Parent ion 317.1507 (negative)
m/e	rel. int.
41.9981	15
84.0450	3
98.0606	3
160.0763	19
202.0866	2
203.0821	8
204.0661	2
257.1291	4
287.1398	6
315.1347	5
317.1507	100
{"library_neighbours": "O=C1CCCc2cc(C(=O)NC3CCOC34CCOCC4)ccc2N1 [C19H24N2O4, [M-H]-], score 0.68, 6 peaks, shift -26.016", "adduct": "[M-H]-", "formula": "C17H22N2O4", "smiles": "O=C(NC1(CO)CCOCC1)c1cccc(N2CCCC2=O)c1", "instrument": "Orbitrap ID-X", "collision_energy": "NCE 20/45/60 merged"}
